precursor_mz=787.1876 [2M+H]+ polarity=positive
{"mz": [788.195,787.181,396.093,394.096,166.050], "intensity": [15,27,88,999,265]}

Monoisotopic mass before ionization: 393.0892
Chemical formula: C18H17ClFN3O4
Give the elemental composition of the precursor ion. C36H35Cl2F2N6O8+
Substructure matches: amide; lactam; benzene ring; pyridine; aryl fluoride; aryl chloride
Compound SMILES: Cc1cc(O)cc(=O)n1CC(=O)NC1CC(=O)N(c2ccc(Cl)c(F)c2)C1
Instrument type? Bruker timsTOF Pro 2
Collision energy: 20 eV
CCS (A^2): 250.9
